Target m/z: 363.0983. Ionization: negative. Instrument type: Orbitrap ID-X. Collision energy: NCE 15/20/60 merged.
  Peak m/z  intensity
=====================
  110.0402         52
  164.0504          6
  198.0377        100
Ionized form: [M-H]-
What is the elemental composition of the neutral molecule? C18H18F2N2O2S
Which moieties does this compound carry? amide; thioether; benzene ring; aryl fluoride
Propose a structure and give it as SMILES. C(CSCCC(=O)Nc1cccc(F)c1)C(=O)Nc1cccc(F)c1
Annotated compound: 3-{[3-(3-fluoroanilino)-3-oxopropyl]sulfanyl}-N-(3-fluorophenyl)propanamide
